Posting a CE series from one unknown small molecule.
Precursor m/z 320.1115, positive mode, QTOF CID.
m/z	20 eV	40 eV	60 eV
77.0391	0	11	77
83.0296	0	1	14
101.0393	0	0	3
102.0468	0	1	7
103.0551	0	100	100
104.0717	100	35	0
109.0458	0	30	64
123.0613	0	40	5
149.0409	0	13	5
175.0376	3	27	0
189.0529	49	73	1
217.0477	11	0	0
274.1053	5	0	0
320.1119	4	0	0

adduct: [M+H]+
fragments: 217.0477 C10H8F3O2+; 189.0529 C9H8F3O+; 175.0376 C8H6F3O+; 104.0717 C4H10NO2+; 77.0391 C6H5+
formula: C14H16F3NO4
smiles: CC(C)(NC(=O)CCc1ccccc1OC(F)(F)F)C(=O)O
